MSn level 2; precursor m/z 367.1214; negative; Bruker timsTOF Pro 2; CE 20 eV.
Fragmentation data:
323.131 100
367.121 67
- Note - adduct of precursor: [M-H]-
- Which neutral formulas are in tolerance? C10H19F2N8O3P (+0.3 ppm), C21H21ClN2O2 (-1.3 ppm), C12H20N10S2 (-7.4 ppm), C16H21FN4O3S (-8.6 ppm); 104 CHNOPSFCl formulas within 10 ppm
- Formula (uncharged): C21H21ClN2O2
- Structure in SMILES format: O=C(O)c1cccc(Cl)c1CN1CCC(c2c[nH]c3ccccc23)CC1
- Title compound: 3-chloro-2-{[4-(1H-indol-3-yl)piperidin-1-yl]methyl}benzoic acid
